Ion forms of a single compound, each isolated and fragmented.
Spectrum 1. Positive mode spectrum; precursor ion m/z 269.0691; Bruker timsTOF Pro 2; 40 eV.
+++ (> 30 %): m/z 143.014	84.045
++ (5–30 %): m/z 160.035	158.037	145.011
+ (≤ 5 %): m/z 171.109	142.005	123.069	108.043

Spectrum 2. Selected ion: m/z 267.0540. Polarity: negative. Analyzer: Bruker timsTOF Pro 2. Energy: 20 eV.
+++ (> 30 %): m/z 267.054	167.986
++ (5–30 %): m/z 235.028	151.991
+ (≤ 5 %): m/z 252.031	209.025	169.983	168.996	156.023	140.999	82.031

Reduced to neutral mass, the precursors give 268.0618 from 269.0691 as [M+H]+; 268.0613 from 267.0540 as [M-H]-.
Q: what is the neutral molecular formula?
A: C12H13ClN2O3
Q: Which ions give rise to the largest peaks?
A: from the [M-H]- precursor, 252.031 C11H9ClN2O3-, 235.028 C11H8ClN2O2-, 167.986 C7H3ClNO2-, 156.023 C7H7ClNO-, 151.991 C7H3ClNO-
Q: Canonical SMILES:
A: COc1ccc(Cl)cc1NC(=O)C1CCC(=O)N1
